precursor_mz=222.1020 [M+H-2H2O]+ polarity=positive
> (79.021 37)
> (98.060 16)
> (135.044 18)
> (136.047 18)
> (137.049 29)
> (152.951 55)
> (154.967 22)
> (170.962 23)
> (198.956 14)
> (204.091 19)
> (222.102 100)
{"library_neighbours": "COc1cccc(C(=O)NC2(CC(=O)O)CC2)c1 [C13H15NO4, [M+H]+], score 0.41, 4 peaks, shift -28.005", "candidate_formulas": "C14H15N3O2 (-2.2 ppm), C9H15F4N3O (+2.8 ppm), C6H17ClFN7O (-3.3 ppm); 7 CHNOPSFCl formulas within 5 ppm", "formula": "C14H15N3O2", "instrument": "Orbitrap ID-X", "collision_energy": "NCE 20%"}
